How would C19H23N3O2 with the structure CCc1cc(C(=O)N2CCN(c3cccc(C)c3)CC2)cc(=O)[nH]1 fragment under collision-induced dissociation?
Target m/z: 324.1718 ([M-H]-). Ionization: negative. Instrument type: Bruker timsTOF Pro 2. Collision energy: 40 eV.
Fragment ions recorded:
324.1724 100
296.1773 11
296.1405 5
255.1141 15
212.1077 11
205.0990 4
191.0830 40
190.0751 3
189.0671 3
177.1031 6
164.0715 5
148.0774 8
147.0561 4
135.0689 4
134.0974 3
132.0815 5
122.0613 58
121.0532 6
106.0658 5
94.0662 5
Ion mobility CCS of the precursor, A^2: 194.4
